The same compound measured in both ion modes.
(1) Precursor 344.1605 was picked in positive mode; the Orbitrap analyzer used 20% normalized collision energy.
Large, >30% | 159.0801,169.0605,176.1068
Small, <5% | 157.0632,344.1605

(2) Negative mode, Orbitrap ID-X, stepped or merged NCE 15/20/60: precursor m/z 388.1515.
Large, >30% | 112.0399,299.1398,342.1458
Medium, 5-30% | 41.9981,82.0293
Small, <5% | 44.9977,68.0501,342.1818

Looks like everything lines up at 343.1532 from 344.1605 as [M+H]+; 343.1533 from 388.1515 as [M+HCOO]- neutral.
Formula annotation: C18H21N3O4. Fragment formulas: from the [M+H]+ precursor, 176.1068 C11H14NO+; 169.0605 C7H9N2O3+; 159.0801 C11H11O+. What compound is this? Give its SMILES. O=C(NCc1cn(CCO)c(=O)[nH]c1=O)c1ccc2c(c1)CCCC2.
